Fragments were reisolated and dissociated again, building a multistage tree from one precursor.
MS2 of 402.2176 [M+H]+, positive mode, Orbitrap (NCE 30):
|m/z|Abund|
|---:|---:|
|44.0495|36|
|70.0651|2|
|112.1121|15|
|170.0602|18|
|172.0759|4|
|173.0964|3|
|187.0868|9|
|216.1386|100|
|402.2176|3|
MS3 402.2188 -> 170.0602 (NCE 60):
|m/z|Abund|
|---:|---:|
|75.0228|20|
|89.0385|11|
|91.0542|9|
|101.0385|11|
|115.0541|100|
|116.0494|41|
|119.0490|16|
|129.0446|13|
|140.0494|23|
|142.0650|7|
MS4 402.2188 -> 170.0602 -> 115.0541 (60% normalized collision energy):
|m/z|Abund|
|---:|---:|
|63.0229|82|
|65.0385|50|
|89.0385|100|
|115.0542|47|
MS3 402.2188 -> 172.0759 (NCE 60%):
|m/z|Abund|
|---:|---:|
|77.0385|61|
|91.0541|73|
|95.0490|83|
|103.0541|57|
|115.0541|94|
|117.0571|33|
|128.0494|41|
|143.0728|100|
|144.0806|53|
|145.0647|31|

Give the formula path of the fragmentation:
C25H28N3O2+ -(C14H20N2O)-> C11H8NO+ -(C2HNO)-> C9H7+
C25H28N3O2+ -(C14H18N2O)-> C11H10NO+
{"formula": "C25H27N3O2", "smiles": "C1CN(C)CCC12CC(NC(=O)c1cc3ccccc3nc1C)c1ccccc1O2"}
